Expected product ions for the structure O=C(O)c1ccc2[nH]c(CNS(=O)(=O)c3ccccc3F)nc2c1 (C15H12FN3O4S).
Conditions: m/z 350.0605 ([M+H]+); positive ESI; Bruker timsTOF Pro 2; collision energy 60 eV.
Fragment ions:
{74.0163|23, 75.0238|47, 77.0396|136, 92.0502|69, 95.0298|129, 102.0347|114, 104.0499|254, 117.0457|50, 119.0609|168, 120.0450|75, 129.0453|471, 130.0298|53, 131.0608|247, 145.0401|40, 147.0559|205, 148.0401|197, 157.0404|53, 163.0510|153, 175.0509|999, 190.0616|45}
Ion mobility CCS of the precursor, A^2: 180.3
